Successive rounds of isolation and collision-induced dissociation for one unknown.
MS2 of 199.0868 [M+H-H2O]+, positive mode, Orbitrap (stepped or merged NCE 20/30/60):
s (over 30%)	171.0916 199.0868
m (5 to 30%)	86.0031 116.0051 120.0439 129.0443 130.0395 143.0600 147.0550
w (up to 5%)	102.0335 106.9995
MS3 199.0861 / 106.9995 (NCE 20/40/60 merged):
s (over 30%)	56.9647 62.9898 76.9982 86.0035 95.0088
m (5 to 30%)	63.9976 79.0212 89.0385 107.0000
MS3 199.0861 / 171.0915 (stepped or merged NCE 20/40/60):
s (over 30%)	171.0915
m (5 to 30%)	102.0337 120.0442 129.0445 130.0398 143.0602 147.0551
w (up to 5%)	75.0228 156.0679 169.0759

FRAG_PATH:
C12H11N2O+, minus CO gives C11H11N2+
FORMULA: C12H12N2O2
NAME: 2-methyl-3-(quinoxalin-2-yl)propanoic acid
SMILES: CC(Cc1cnc2ccccc2n1)C(=O)O
